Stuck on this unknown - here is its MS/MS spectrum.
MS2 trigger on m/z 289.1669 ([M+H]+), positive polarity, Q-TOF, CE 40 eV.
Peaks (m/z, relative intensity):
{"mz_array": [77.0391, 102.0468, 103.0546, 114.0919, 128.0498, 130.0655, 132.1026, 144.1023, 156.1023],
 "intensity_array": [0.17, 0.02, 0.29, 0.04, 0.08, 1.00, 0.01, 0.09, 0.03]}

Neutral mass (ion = [M+H]+): 289.1669 - 1.0073 = 288.1596 Da.
Candidates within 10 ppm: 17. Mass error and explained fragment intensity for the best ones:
C12H21FN4O3 -0.5 ppm, 20%
C8H20N10S +1.1 ppm, 31%
C15H20N4O2 +3.5 ppm, 100%
C8H17FN10O +8.8 ppm, 100%
C10H18F2N8 -9.1 ppm, 30%
Coverage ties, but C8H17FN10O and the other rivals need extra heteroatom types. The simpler C15H20N4O2 is right (+3.5 ppm; RDBE 8).
Sub-formulas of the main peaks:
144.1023 C7H14NO2+, loss of C8H7N3
114.0919 C6H12NO+, loss of C9H9N3O
77.0391 C6H5+, loss of C9H16N4O2; phenyl
Parts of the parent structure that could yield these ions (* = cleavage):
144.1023 *CN1CCOCC1(C)CO
77.0391 *c1ccccc1
ID: c1ccc(-n2cc(CN3CCOCC3(C)CO)nn2)cc1  FORMULA: C15H20N4O2
